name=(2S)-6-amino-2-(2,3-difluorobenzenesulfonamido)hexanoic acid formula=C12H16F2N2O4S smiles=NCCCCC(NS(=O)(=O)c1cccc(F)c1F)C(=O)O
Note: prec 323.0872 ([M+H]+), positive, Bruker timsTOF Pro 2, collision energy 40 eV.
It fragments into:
82.0651 : 12 C5H8N+, 83.0726 : 12 C5H9N+, 84.0807 : 100 C5H10N+, 113.0198 : 29 C6H3F2+, 141.0263 : 12, 176.9821 : 64 C6H3F2O2S+, 206.0092 : 4 C7H6F2NO2S+, 260.0555 : 51 C11H12F2NO2S+
CCS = 169.7
